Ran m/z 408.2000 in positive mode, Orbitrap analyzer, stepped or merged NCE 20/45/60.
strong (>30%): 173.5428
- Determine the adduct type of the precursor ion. [M+Na]+
- Formula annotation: C20H27N5O3
